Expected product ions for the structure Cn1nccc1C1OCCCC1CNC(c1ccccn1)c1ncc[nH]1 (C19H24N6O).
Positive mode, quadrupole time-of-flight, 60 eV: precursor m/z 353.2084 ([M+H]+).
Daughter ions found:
78.0346,0.024
90.0346,0.040
92.0502,0.067
104.0501,0.075
117.0453,0.300
118.0527,0.100
131.0609,0.204
157.0640,0.101
158.0716,1.000
167.1184,0.040
CCS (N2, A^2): 182.3
